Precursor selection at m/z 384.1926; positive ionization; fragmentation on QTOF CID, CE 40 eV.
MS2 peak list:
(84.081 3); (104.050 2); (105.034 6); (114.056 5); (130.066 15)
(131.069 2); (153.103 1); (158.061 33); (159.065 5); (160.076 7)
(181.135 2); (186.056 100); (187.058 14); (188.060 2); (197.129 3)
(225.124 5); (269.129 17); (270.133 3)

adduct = [M+H]+
formula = C21H25N3O4
groups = amide; benzene ring; piperidine; morpholine
smiles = Cc1nc(-c2ccccc2)oc1C(=O)N1CCCCC1C(=O)N1CCOCC1
